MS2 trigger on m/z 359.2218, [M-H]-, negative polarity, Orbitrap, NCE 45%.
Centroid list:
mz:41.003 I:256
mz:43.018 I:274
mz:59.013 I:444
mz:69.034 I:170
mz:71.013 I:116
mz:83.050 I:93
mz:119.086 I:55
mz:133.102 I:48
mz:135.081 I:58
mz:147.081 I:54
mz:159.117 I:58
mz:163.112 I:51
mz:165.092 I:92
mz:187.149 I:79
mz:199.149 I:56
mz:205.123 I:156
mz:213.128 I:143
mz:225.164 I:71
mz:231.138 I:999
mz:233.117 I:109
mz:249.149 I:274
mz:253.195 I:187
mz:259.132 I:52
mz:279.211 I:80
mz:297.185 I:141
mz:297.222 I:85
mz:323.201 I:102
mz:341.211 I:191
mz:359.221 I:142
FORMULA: C22H32O4
GROUPS: carboxylic acid; alcohol; alkyne
SMILES: OC(=O)CCCC=C1CC2CC(O)C(C=CC(O)C(C)CC#CC)C2C1
NAME: Iloprost
